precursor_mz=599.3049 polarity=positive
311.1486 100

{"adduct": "[2M+Na]+", "formula": "C15H20N4O2", "fragments": "311.1486 C15H20N4NaO2+", "instrument": "Bruker timsTOF Pro 2", "collision_energy": "20 eV", "ccs": "248.2"}
